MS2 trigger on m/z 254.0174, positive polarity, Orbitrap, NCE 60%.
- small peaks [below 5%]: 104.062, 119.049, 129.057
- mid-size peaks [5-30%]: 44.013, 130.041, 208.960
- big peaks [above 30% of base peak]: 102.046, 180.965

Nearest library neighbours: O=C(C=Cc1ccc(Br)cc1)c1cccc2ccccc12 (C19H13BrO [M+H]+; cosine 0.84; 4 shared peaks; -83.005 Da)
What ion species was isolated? [M+H]+
Based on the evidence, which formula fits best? C11H12BrNO
What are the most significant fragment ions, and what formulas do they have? 180.965 C8H6Br+; 130.041 C9H6O+; 102.046 C8H6+
Ontology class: Cinnamic acid amides
Annotation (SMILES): CCNC(=O)C=Cc1cccc(Br)c1
Identity: Cinromide
